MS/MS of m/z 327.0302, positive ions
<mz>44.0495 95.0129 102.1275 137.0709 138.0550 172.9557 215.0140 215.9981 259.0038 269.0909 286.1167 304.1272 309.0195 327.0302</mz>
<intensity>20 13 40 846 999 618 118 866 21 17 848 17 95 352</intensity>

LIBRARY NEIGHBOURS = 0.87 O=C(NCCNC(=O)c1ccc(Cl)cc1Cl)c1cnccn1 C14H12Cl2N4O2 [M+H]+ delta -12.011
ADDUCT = [M+H]+
FORMULA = C14H12Cl2N2O3
FRAGMENTS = 309.0195 C14H11Cl2N2O2+, 215.9981 C9H8Cl2NO+, 215.0140 C9H9Cl2N2+, 172.9557 C7H3Cl2O+, 138.0550 C7H8NO2+, 137.0709 C7H9N2O+
SMILES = O=C(NCCNC(=O)c1ccc(Cl)cc1Cl)c1ccco1
NAME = N-(2-{[(2,4-dichlorophenyl)carbonyl]amino}ethyl)furan-2-carboxamide
INSTRUMENT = Orbitrap ID-X
COLLISION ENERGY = 20% (normalized)
